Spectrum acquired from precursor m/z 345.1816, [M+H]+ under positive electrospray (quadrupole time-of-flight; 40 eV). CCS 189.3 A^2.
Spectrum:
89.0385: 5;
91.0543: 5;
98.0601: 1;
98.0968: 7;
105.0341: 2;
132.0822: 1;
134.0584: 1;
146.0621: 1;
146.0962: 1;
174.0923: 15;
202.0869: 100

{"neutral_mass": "344.1736", "precursor_ion": "C19H25N2O4+", "fragments": "202.0869 C12H12NO2+; 174.0923 C11H12NO+; 98.0968 C6H12N+", "diagnostic_ions": "105.0341 = benzoyl, 91.0543 = benzyl/tropylium", "formula": "C19H24N2O4", "rdbe": "9", "groups": "carboxylic acid; amide; lactam; benzene ring", "smiles": "O=C(NC1(C(=O)O)CCCCC1)c1ccc(CN2CCCC2=O)cc1", "name": "1-{4-[(2-oxopyrrolidin-1-yl)methyl]benzamido}cyclohexane-1-carboxylic acid"}
